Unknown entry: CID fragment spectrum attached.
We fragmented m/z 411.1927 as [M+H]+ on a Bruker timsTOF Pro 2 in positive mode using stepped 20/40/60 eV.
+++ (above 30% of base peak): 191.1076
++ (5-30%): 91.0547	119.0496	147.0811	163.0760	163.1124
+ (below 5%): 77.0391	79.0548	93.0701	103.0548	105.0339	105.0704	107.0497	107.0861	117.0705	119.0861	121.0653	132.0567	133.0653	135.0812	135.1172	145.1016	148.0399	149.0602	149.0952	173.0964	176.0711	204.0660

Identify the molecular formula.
C23H26N2O5
Tentative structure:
CCOc1cc2c(cc1CNC(=O)CCCn1c(=O)oc3ccccc31)OC(C)C2
